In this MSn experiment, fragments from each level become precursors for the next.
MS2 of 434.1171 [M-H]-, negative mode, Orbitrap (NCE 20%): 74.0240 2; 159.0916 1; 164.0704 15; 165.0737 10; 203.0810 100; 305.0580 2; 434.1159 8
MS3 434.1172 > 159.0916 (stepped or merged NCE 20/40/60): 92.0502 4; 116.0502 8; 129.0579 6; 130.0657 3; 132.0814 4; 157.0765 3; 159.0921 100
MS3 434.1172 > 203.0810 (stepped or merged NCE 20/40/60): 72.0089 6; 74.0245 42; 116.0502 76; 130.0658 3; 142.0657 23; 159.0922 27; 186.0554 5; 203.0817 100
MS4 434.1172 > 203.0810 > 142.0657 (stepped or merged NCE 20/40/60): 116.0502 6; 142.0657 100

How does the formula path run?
C23H20N3O4S- -(C13H9NO4S)-> C10H11N2-
C23H20N3O4S- -(C12H9NO2S)-> C11H11N2O2- -(CH3NO2)-> C10H8N-
Question: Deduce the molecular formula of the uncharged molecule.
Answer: C23H21N3O4S
Question: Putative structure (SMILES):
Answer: COc1ccc(-c2nc(CC(=O)NC(Cc3c[nH]c4ccccc34)C(=O)O)cs2)cc1
